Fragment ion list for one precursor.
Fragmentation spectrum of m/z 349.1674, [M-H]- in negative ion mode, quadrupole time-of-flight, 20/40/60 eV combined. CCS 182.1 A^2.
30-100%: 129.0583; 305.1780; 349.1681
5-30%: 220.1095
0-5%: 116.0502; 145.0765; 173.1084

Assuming [M-H]-, subtracting the adduct gives 349.1674 + 1.0073 = 350.1747 Da for the neutral.
Neutral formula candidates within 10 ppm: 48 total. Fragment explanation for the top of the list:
C20H22N4O2 +1.1 ppm, 100%
C17H23FN4O3 -2.1 ppm, 100%
C10H20F2N10O2 +2.3 ppm, 100%
C18H27N2O3P -3.6 ppm, 100%
C19H27ClN2O2 -4.1 ppm, 100%
Parsimony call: C20H22N4O2 (+1.1 ppm, RDBE 12) beats C17H23FN4O3, which covers the fragments equally but needs more heteroatom kinds.
Breaking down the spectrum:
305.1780 C19H21N4-, loss of carbon dioxide (CO2)
220.1095 C11H14N3O2-, loss of C9H7N
129.0583 C9H7N-, loss of C11H14N3O2
116.0502 C8H6N-, loss of C12H15N3O2
Substructures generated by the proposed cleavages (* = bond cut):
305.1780 *c1cccnc1CN1CCN(Cc2cc3ccccc3[nH]2)CC1
220.1095 *N1CCN(Cc2ncccc2C(=O)O)CC1
129.0583 *Cc1cc2ccccc2[nH]1
116.0502 *c1cc2ccccc2[nH]1
All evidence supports C20H22N4O2 with the connectivity O=C(O)c1cccnc1CN1CCN(Cc2cc3ccccc3[nH]2)CC1.
